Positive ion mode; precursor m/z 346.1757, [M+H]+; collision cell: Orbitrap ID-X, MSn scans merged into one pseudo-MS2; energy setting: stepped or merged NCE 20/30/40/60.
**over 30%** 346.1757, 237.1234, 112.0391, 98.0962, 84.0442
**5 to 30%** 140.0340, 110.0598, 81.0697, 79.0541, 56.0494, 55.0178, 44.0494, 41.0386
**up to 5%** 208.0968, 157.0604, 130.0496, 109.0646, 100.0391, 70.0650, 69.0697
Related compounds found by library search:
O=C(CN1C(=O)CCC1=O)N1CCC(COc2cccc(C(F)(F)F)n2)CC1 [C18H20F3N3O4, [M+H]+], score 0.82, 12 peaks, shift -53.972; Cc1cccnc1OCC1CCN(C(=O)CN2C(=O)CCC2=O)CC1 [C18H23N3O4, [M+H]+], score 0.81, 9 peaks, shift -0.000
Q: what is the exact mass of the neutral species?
345.1689
Formula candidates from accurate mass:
C15H27ClF3NO2 (+0.5 ppm), C18H23N3O4 (-1.3 ppm), C13H23F4N3O3 (+2.5 ppm); 23 CHNOPSFCl formulas within 5 ppm
Anyone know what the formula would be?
C18H23N3O4
Composition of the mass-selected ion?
C18H24N3O4+
Canonical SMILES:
Cc1cc(OCC2CCCN(C(=O)CN3C(=O)CCC3=O)C2)ccn1
